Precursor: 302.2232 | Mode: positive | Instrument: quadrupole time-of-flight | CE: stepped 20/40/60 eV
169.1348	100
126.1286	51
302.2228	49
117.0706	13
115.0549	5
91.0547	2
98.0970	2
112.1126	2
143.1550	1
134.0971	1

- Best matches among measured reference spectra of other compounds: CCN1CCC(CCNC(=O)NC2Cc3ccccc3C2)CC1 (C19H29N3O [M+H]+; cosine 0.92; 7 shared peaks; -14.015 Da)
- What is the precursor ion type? [M+H]+
- Which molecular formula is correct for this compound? C18H27N3O
- Substructures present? tertiary amine; urea; benzene ring; piperidine
- SMILES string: CN1CCC(CCNC(=O)NC2Cc3ccccc3C2)CC1
